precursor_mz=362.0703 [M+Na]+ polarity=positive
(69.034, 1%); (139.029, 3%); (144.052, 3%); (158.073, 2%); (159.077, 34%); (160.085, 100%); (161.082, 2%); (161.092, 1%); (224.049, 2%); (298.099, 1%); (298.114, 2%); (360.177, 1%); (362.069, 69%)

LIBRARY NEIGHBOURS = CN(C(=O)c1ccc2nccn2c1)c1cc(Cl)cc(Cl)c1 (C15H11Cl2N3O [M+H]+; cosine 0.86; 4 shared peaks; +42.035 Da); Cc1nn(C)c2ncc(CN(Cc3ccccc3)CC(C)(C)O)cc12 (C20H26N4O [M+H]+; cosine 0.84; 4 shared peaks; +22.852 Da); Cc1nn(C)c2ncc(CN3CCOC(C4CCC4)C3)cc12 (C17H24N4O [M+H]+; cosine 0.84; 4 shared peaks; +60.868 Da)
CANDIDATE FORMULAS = C7H20Cl2FN7OS (-0.1 ppm), C15H18ClN3O2S (+0.7 ppm), C20H15ClFNO (-4.5 ppm); 91 CHNOPSFCl formulas within 10 ppm
FORMULA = C15H18ClN3O2S
SMILES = C(c1nnc(C)n1C1CC1)S(=O)(=O)C(C)c1ccccc1Cl
INSTRUMENT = Bruker timsTOF Pro 2
COLLISION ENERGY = 20 eV
CCS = 180.9
